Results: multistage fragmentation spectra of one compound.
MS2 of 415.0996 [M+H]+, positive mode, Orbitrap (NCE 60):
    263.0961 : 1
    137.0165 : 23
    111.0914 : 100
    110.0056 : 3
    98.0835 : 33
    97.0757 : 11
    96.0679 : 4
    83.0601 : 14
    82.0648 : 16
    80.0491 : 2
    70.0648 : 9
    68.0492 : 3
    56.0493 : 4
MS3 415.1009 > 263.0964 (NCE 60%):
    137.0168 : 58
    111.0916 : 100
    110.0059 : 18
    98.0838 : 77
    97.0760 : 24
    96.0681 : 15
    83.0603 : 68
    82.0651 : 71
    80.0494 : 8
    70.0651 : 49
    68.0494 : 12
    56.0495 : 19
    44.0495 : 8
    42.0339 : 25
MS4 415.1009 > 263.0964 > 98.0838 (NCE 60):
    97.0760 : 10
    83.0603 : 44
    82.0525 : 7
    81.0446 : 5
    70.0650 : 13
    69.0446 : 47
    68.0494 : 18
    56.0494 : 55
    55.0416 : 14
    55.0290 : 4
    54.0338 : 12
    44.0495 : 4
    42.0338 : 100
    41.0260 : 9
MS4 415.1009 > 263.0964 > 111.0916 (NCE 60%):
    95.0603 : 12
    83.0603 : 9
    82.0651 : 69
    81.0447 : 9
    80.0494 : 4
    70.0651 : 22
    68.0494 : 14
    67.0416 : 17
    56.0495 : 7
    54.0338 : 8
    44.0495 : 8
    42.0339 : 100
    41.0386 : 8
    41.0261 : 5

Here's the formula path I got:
C18H19N6O2S2+ -(C6H4N2OS)-> C12H15N4OS+ -(C7H5N2OS)-> C5H10N2+
C18H19N6O2S2+ -(C6H4N2OS)-> C12H15N4OS+ -(C6H4N2OS)-> C6H11N2+
- Best-fit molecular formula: C18H18N6O2S2
- Which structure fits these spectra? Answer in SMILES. c1cc(-c2noc(CN3CCN(Cc4nc(-c5ccsc5)no4)CC3)n2)cs1
